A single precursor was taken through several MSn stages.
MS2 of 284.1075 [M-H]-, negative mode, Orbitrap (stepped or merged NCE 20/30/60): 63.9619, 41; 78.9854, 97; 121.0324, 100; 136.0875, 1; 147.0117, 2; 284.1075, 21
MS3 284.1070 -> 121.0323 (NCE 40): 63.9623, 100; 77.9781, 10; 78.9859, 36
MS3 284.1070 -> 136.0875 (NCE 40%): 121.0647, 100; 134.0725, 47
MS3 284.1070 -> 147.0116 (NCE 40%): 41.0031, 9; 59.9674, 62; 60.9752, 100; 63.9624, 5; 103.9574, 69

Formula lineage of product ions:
C12H18N3O3S- -(C8H9N3O)-> C4H9O2S-
C12H18N3O3S- -(C5H8O3S)-> C7H10N3-
C12H18N3O3S- -(C7H11N3)-> C5H7O3S-
Question: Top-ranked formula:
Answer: C12H19N3O3S
Question: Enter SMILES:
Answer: CC(C)S(=O)(=O)CC(=O)Nc1c2c(nn1C)CCC2
